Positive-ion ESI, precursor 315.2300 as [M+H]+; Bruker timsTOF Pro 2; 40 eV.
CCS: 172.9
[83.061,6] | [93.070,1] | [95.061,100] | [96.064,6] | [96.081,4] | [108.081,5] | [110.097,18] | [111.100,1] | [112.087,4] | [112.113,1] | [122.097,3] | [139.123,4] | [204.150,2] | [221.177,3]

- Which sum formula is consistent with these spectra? C17H26N6
- Ion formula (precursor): C17H27N6+
- Which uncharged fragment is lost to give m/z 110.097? C10H15N5
- Does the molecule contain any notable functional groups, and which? secondary amine, tertiary amine, piperidine, imidazole, pyrazole
- Deduced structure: Cc1n[nH]cc1CN(Cc1nccn1C)C1CC12CCNCC2
- Compound: N-[(1-methyl-1H-imidazol-2-yl)methyl]-N-[(3-methyl-1H-pyrazol-4-yl)methyl]-6-azaspiro[2.5]octan-1-amine
